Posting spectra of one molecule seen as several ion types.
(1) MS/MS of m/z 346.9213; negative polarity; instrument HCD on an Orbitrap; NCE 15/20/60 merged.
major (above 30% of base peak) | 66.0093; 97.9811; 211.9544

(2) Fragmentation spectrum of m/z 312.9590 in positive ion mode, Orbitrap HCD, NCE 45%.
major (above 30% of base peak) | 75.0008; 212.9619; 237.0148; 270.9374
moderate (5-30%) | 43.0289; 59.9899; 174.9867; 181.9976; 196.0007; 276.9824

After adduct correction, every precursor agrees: 311.9519 from 346.9213 as [M+Cl]-, 311.9517 from 312.9590 as [M+H]+.
Elemental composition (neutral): C8H4ClF3N4S2
Which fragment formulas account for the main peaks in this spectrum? from the [M+Cl]- precursor, 211.9544 C6H2ClF3NS-; 97.9811 C2N3S-
Structure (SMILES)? Nc1nnc(Sc2ncc(C(F)(F)F)cc2Cl)s1
Putative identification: 5-{[3-chloro-5-(trifluoromethyl)-2-pyridinyl]sulfanyl}-1,3,4-thiadiazol-2-amine
